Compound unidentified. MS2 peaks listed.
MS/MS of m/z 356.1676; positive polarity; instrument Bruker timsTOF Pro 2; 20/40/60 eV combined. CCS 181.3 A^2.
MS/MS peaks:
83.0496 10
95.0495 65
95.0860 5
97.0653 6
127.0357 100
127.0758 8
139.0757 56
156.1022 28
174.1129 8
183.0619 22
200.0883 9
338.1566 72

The [M+H]+ assignment implies a neutral mass of 356.1676 - 1.0073 = 355.1603 Da.
The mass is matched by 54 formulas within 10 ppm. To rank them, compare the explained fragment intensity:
C18H23F2NO4 +2.3 ppm, 100%
C12H24F2N5O3P +5.2 ppm, 94%
C11H20F3N7O3 +6.6 ppm, 76%
C11H23F2N7O2S +0.3 ppm, 74%
Of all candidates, C18H23F2NO4 explains the product ions best (+2.3 ppm, RDBE 7).
Annotated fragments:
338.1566 C18H22F2NO3+, loss of water (H2O)
156.1022 C8H14NO2+, loss of C10H10F2O2
139.0757 C8H11O2+, loss of C10H13F2NO2
127.0357 C7H5F2+, loss of C11H19NO4
95.0495 C6H7O+, loss of C12H17F2NO3
Annotation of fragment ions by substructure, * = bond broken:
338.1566 *C(=O)C(CNC(=O)CCCc1c(F)cccc1F)C1CCOCC1
139.0757 *CC(C(*)=O)C1CCOCC1
127.0357 *Cc1c(F)cccc1F
95.0495 *C(*)C1CCOCC1
The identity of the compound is O=C(CCCc1c(F)cccc1F)NCC(C(=O)O)C1CCOCC1, formula C18H23F2NO4.
Heads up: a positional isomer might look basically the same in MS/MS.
